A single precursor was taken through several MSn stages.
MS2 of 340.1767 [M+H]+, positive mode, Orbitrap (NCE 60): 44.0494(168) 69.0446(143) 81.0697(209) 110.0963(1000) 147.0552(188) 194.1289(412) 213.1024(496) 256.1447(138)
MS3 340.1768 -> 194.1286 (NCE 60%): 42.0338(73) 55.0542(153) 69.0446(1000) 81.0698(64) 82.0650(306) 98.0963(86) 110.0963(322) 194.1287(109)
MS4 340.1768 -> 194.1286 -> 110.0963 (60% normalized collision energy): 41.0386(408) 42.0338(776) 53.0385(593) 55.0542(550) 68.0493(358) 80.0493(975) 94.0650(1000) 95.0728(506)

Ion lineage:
C18H22N5O2+ -(C8H6N2O)-> C10H16N3O+ -(C3H4N2O)-> C7H12N+
{"formula": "C18H21N5O2", "smiles": "n1cn(CC2CCN(Cc3nc(C)no3)CC2)c(=O)c2ccccc12"}
